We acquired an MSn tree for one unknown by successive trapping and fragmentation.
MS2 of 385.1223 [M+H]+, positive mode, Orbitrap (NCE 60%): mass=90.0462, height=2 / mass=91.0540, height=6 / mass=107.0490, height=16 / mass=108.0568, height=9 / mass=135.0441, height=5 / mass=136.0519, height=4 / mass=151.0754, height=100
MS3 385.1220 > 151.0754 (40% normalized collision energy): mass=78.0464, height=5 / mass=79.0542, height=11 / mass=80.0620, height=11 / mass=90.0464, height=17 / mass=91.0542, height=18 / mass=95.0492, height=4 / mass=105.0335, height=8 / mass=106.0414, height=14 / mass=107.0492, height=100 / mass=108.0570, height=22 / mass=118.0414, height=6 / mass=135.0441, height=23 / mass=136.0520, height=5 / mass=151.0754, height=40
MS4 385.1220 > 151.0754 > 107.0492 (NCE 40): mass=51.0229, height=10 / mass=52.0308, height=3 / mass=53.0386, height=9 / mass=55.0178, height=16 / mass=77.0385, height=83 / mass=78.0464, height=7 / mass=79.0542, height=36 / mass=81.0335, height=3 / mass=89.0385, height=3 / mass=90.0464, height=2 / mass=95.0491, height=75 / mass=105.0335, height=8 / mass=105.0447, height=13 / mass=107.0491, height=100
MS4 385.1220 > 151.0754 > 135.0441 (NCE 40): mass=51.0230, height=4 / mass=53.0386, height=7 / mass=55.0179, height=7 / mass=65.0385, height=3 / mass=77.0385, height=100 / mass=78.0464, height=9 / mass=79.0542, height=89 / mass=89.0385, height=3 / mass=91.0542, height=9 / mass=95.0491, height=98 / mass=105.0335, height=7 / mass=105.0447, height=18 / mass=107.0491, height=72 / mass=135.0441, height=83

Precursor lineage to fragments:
C20H21N2O4S+ -(C11H10N2O2S)-> C9H11O2+ -(C2H4O)-> C7H7O+
C20H21N2O4S+ -(C11H10N2O2S)-> C9H11O2+ -(CH4)-> C8H7O2+
Q: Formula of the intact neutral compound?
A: C20H20N2O4S
Q: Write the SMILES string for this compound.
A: COc1ccc(CNCc2csc(-c3ccc4c(c3)OCO4)n2)cc1OC
